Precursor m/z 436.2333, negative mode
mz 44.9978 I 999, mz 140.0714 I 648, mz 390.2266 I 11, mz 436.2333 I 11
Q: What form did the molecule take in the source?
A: [M+HCOO]-
Q: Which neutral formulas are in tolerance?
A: C16H34N5O4P (+0.7 ppm), C20H35F2NO2S (-1.4 ppm), C22H33NO5 (-2.0 ppm); 18 CHNOPSFCl formulas within 5 ppm
Q: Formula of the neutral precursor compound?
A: C22H33NO5
Q: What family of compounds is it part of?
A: Naphthofurans
Q: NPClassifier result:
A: Terpenoids / Sesquiterpenoids / Drimane sesquiterpenoids
Q: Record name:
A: Berkedrimane A
Q: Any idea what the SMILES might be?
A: C1(OC(=O)C(NC(C)=O)C(C)C)CCC(C)(C)C2CC=C3C(=O)OCC3C12C
Q: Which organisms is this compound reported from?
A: Penicillium solitum
Q: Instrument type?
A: Orbitrap ID-X
Q: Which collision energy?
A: 20% (normalized)
